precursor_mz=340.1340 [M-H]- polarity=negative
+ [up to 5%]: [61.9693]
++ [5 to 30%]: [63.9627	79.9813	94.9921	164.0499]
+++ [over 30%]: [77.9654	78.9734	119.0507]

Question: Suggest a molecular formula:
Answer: C15H23N3O4S
Question: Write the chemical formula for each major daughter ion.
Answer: 119.0507 C8H7O-, 78.9734 HNO2S-, 77.9654 NO2S-
Question: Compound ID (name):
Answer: 4-[3-(4-ethoxyphenyl)propanoyl]piperazine-1-sulfonamide
Question: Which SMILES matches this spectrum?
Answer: CCOc1ccc(CCC(=O)N2CCN(S(N)(=O)=O)CC2)cc1
Question: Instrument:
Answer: Bruker timsTOF Pro 2
Question: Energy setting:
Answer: 60 eV
Question: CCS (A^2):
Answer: 176.1
